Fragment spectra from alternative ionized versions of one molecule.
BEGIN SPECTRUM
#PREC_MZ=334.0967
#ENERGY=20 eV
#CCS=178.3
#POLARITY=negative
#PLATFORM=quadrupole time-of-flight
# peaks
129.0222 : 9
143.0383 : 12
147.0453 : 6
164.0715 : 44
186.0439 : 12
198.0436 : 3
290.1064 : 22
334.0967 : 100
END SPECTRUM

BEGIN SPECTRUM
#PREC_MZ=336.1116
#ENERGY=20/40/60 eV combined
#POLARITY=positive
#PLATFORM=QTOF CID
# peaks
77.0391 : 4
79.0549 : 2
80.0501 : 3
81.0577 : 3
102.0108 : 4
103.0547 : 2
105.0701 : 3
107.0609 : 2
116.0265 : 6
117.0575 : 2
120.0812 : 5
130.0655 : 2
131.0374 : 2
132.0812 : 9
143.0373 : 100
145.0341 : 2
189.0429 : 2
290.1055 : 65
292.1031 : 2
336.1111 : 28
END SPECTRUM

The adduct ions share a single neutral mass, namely 335.1040 from 334.0967 as [M-H]-; 335.1043 from 336.1116 as [M+H]+.
Formula: C16H18ClN3O3
Fragments: from the [M-H]- precursor, 290.1064 C15H17ClN3O-; 186.0439 C7H9ClN3O-; 164.0715 C9H10NO2-; 143.0383 C6H8ClN2-; 129.0222 C5H6ClN2-
Smiles: Cc1nn(CC(=O)NC(Cc2ccccc2)C(=O)O)c(C)c1Cl
